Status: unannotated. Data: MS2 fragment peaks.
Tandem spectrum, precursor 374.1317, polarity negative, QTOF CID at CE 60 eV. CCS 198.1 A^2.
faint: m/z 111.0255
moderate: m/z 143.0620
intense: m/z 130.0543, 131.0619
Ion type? [M-H]-
Determine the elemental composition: C22H18FN3O2
Give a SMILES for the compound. O=C(NCCc1nc2ccccc2[nH]1)c1ccc(Oc2ccc(F)cc2)cc1
